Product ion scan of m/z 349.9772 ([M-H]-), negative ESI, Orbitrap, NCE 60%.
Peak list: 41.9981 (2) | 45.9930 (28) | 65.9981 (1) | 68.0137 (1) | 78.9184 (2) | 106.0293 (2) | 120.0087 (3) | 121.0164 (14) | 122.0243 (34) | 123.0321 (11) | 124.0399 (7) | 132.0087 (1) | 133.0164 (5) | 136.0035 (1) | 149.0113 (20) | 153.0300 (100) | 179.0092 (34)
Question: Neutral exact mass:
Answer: 350.9855
Question: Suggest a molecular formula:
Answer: C13H10BrN3O4
Question: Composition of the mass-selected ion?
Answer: C13H9BrN3O4-
Question: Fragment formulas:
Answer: 179.0092 C7H3N2O4-, 153.0300 C6H5N2O3-, 149.0113 C7H3NO3-, 122.0243 C6H4NO2-, 45.9930 NO2-
Question: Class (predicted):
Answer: Phenols / Nitrophenols
Question: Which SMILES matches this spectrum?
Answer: O=C(Nc1ccc([N+](=O)[O-])cc1O)Nc1ccccc1Br
